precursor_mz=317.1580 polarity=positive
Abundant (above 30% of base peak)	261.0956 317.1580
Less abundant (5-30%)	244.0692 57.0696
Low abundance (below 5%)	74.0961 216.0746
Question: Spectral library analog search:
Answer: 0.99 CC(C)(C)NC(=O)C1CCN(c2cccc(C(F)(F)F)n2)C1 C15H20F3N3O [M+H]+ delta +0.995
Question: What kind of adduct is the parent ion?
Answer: [M+H]+
Question: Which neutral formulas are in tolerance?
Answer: C12H16N10O (-0.4 ppm), C14H19F3N4O (-1.2 ppm), C10H26FN4O2PS (+2.9 ppm); 21 CHNOPSFCl formulas within 5 ppm
Question: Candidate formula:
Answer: C14H19F3N4O
Question: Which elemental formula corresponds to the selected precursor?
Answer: C14H20F3N4O+
Question: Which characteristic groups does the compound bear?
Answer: amide, pyrrolidine, pyrimidine, trifluoromethyl
Question: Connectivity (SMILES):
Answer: n1ccc(C(F)(F)F)nc1N1CCC(C(=O)NC(C)(C)C)C1
Question: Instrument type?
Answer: Orbitrap ID-X
Question: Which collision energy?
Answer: NCE 20%
